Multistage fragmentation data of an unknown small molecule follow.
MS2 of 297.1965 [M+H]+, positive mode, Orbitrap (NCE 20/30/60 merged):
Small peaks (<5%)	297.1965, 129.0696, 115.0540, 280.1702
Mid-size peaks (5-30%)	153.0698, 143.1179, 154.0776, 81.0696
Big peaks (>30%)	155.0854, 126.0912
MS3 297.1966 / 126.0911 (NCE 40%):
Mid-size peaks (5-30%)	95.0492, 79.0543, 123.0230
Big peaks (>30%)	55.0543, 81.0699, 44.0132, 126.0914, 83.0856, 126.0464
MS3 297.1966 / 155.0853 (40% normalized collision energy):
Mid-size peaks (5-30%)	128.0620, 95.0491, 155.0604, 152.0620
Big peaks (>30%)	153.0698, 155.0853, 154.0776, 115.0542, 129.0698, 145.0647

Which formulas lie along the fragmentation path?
C19H25N2O+, minus C12H13N gives C7H12NO+
C19H25N2O+, minus C7H14N2O gives C12H11+
FORMULA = C19H24N2O
SMILES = CC(NC(=O)C1CCCC1CN)c1cccc2ccccc12
